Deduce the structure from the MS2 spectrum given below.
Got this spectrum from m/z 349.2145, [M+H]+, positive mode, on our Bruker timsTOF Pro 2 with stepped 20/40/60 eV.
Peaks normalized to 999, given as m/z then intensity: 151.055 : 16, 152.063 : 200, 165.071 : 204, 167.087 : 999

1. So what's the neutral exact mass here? 348.2062
2. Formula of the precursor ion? C20H25N6+
3. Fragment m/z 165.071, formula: C13H9+
4. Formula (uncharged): C20H24N6
5. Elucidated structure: Cn1nnc(CN2CCN(C(c3ccccc3)c3ccccc3)CC2)n1
